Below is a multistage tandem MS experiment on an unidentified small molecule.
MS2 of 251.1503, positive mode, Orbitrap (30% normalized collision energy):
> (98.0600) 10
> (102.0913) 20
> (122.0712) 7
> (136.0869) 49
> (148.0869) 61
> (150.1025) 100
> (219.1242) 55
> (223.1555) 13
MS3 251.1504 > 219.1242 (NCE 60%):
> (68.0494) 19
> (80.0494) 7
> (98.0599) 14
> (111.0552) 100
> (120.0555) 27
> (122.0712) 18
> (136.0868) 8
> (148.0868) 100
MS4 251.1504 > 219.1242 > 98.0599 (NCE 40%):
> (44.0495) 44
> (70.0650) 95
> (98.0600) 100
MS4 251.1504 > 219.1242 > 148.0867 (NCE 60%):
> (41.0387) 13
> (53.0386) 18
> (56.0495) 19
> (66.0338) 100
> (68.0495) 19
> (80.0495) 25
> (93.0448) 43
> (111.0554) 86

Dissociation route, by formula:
C12H19N4O2+ -(CH4O)-> C11H15N4O+ -(C6H7N3)-> C5H8NO+
C12H19N4O2+ -(CH4O)-> C11H15N4O+ -(C3H5NO)-> C8H10N3+
- In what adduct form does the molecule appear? [M+H]+
- MolecularFormula: C12H18N4O2
- SMILES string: COCCN1CCN(c2nccc(C)n2)CC1=O
